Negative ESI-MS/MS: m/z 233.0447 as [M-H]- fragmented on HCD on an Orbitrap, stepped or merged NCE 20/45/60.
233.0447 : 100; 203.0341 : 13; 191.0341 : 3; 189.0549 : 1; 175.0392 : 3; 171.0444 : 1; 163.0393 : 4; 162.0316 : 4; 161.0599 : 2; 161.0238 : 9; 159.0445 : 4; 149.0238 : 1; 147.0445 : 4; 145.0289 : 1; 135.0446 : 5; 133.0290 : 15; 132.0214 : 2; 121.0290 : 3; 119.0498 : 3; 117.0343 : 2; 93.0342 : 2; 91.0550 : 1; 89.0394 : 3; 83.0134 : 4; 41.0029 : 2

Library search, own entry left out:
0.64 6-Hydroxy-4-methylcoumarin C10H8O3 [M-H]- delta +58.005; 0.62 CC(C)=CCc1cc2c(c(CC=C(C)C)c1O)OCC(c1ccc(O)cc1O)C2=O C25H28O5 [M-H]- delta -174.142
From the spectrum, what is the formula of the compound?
C12H10O5
Mass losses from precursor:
CH2O (formaldehyde) to 203.0341
Predicted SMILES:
CC(=O)c1cc2c(CO)cc(O)cc2oc1=O
Give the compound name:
Armillarisin A
